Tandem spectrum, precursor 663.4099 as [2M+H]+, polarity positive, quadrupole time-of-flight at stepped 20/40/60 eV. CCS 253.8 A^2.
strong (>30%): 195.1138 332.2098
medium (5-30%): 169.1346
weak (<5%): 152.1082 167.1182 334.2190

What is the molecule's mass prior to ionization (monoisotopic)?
331.2008
Write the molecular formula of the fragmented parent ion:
C34H51N10O4+
MS2 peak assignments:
332.2098 C17H26N5O2+, 195.1138 C10H15N2O2+, 169.1346 C9H17N2O+, 152.1082 C9H14NO+
What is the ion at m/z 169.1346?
C9H17N2O+
What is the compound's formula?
C17H25N5O2
Sum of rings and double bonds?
8
Which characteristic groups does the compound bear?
lactam, urea, piperidine, pyrazole
In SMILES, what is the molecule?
CN1CCC2(CCN(C(=O)NC3CCc4[nH]ncc4C3)CC2)C1=O
